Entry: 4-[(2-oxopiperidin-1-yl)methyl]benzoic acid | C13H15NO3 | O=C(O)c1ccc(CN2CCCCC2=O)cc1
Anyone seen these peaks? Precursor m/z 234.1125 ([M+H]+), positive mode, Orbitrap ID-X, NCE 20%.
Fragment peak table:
{84.0806 <0.025>, 112.0756 <0.085>, 135.0440 <0.340>, 216.1019 <0.035>, 234.1124 <1.000>}
